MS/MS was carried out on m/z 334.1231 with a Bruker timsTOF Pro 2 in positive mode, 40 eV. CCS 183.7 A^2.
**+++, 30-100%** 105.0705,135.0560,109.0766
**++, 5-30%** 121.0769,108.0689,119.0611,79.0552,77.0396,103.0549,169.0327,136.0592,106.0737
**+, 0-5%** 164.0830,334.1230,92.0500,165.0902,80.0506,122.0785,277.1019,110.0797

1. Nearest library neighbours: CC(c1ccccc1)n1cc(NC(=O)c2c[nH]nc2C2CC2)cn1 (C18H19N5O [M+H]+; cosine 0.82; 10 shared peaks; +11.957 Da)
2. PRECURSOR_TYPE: [M+H]+
3. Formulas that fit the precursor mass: C11H14F3N7O2 (-0.9 ppm), C16H19N3O3S (+3.3 ppm), C14H16FN7S (-4.1 ppm), C8H15F4N7O3 (-4.3 ppm), C11H19F4N3O2S (+7.2 ppm); 67 CHNOPSFCl formulas within 10 ppm
4. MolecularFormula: C16H19N3O3S
5. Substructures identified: amide, sulfonamide, benzene ring, pyridine
6. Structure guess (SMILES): Cc1ccc(C)c(S(=O)(=O)NCC(=O)Nc2ccc(C)nc2)c1
